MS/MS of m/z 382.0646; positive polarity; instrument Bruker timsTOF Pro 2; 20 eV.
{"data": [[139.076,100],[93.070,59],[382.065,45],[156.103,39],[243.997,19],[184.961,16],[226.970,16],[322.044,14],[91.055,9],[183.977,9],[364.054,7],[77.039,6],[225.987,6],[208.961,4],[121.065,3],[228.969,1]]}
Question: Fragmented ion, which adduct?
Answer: [M+H]+
Question: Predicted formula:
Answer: C17H20BrNO4
Question: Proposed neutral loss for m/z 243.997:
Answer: C8H10O2
Question: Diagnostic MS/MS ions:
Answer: 91.055 = benzyl/tropylium, 77.039 = phenyl
Question: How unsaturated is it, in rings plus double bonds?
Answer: 8
Question: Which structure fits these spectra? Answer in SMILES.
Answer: O=C(O)CC(NC(=O)C1CC12CCOCC2)c1ccc(Br)cc1
